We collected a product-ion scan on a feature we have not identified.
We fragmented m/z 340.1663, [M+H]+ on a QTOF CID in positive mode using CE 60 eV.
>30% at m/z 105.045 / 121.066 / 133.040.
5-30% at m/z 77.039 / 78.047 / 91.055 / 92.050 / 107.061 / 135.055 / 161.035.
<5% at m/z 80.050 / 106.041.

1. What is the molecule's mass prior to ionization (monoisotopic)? 339.1583
2. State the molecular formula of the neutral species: C19H21N3O3
3. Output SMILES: COc1ccc(CCC(C)NC(=O)c2ccc3[nH]c(=O)[nH]c3c2)cc1
